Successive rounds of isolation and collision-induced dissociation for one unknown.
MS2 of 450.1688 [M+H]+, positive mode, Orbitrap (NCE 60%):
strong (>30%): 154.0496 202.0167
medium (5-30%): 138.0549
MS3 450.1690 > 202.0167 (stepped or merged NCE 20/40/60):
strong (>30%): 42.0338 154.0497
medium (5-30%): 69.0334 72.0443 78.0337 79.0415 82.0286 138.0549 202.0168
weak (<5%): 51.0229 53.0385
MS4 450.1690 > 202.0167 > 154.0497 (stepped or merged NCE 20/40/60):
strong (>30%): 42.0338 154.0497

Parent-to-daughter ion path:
C21H28N3O6S+ -(C14H20N2O2)-> C7H8NO4S+ -(OS)-> C7H8NO3+
What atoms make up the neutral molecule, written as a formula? C21H27N3O6S. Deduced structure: CCOc1ccc(N(C)C(=O)C2CCCN2S(=O)(=O)c2cc(C(=O)OC)n(C)c2)cc1. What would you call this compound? METHYL 4-({2-[(4-ETHOXYPHENYL)(METHYL)CARBAMOYL]PYRROLIDIN-1-YL}SULFONYL)-1-METHYL-1H-PYRROLE-2-CARBOXYLATE.
